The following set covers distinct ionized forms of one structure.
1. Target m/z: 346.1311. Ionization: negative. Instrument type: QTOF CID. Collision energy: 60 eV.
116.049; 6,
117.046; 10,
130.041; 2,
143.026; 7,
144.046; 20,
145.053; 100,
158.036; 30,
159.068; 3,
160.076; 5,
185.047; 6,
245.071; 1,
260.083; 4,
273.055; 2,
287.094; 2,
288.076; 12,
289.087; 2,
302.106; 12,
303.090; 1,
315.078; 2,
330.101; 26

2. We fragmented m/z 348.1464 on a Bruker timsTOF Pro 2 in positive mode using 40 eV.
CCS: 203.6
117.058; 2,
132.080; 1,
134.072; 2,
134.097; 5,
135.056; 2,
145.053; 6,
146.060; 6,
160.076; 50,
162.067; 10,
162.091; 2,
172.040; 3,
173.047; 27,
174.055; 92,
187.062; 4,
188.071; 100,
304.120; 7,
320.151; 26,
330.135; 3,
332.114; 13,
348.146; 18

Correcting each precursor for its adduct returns 347.1384 from 346.1311 as [M-H]-; 347.1391 from 348.1464 as [M+H]+.
{"formula": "C19H17N5O2", "fragments": "from the [M+H]+ precursor, 332.114 C18H14N5O2+, 320.151 C18H18N5O+, 188.071 C11H10NO2+, 174.055 C10H8NO2+, 160.076 C10H10NO+", "smiles": "CC1(C)C(=O)Nc2ccc(C(=O)Nc3ccc(-n4cncn4)cc3)cc21"}
